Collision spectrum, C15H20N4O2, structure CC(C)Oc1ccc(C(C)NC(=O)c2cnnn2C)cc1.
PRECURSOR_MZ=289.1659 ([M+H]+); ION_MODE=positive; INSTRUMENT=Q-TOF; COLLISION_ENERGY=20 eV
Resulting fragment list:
84.056 (4), 121.065 (10), 127.062 (100), 163.112 (6), 247.119 (2), 289.166 (18)
Collision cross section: 179.8
